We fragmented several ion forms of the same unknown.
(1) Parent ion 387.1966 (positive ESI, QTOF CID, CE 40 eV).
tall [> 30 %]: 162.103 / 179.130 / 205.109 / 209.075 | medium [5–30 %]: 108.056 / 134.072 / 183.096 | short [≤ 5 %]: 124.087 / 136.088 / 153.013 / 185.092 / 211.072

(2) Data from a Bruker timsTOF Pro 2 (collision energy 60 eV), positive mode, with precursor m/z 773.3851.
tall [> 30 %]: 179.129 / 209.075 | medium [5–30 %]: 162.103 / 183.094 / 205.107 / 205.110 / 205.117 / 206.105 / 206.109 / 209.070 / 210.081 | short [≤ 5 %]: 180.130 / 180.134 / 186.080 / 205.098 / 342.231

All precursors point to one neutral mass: 386.1893 from 387.1966 as [M+H]+; 386.1889 from 773.3851 as [2M+H]+.
{"formula": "C19H26N6OS", "fragments": "from the [2M+H]+ precursor, 209.075 C10H13N2OS+; 206.105 C9H12N5O+; 205.110 C10H13N4O+; 183.094 C9H15N2S+; 179.129 C9H15N4+", "smiles": "CCC1CCc2nc(NC(=O)NC3CCN(c4cccnn4)CC3)sc2C1"}
